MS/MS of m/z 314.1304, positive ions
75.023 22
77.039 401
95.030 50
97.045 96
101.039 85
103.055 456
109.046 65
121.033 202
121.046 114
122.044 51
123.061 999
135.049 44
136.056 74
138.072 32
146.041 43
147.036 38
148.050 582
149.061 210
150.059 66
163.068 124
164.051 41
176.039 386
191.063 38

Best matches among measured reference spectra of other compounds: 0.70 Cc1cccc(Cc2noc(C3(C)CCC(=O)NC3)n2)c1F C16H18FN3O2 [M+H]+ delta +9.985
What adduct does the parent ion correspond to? [M+H]+
Formula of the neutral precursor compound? C17H16FN3O2
Name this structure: 3-{3-[(4-fluoro-2-methylphenyl)methyl]-1,2,4-oxadiazol-5-yl}-4,5,6,7-tetrahydro-1,2-benzoxazole
Elucidated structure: Cc1cc(F)ccc1Cc1noc(-c2noc3c2CCCC3)n1
MS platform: Bruker timsTOF Pro 2
Energy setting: 60 eV
Collision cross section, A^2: 174.1
